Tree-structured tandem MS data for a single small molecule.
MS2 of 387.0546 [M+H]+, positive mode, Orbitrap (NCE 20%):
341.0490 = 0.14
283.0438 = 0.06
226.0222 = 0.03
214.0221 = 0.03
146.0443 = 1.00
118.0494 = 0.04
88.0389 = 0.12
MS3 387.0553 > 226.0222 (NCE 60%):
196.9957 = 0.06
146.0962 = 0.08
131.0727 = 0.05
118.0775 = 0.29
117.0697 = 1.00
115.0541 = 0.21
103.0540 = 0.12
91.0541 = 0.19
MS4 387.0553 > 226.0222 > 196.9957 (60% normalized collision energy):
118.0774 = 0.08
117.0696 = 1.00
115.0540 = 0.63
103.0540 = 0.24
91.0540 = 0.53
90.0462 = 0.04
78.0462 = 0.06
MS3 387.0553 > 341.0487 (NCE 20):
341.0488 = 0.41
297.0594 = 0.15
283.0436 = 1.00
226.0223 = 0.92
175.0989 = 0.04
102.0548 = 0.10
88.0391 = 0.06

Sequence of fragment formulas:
C15H20BrN2O5+ -(C5H7NO5)-> C10H13BrN+ -(CH3N)-> C9H10Br+
C15H20BrN2O5+ -(CH2O2)-> C14H18BrN2O3+
Question: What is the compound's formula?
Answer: C15H19BrN2O5
Question: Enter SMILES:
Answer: Cc1cc(C)c(NC(=O)CN(CC(=O)O)CC(=O)O)c(C)c1Br
Question: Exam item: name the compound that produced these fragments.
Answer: Mebrofenin
